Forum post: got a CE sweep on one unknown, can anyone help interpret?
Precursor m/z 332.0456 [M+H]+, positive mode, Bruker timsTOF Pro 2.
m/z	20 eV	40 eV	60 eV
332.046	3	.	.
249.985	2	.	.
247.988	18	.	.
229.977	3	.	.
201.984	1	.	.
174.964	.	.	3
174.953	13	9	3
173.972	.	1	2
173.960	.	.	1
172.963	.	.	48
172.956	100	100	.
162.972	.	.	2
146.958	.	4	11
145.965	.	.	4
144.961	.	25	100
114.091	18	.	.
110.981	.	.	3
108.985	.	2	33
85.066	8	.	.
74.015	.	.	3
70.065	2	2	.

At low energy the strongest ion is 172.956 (C7H3Cl2O+), but at high energy 144.961 (C6H3Cl2+) outgrows it.
- What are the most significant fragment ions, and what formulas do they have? 247.988 C9H8Cl2NO3+, 172.956 C7H3Cl2O+, 144.961 C6H3Cl2+, 114.091 C6H12NO+, 108.985 C6H2Cl+
- Deduce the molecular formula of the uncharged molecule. C14H15Cl2NO4
- What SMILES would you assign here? O=C(O)CN(C(=O)c1ccc(Cl)c(Cl)c1)C1CCOCC1
